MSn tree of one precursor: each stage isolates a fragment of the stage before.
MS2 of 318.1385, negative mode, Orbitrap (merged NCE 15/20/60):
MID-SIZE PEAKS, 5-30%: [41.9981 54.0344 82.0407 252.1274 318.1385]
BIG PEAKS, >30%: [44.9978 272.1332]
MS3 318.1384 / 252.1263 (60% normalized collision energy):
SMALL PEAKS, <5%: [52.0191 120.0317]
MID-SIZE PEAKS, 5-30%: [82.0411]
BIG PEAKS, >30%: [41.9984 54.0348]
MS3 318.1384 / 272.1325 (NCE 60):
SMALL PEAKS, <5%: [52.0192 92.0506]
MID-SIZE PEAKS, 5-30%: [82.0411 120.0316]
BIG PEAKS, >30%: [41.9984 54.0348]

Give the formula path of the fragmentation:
C12H18F2N5O3-, minus CH3FO2 gives C11H15FN5O-
C12H18F2N5O3-, minus CH2O2 gives C11H16F2N5O-
adduct	[M+HCOO]-
formula	C11H17F2N5O
smiles	N(Cc1cnnn1C)C(=O)NC1CCC(F)(F)CC1
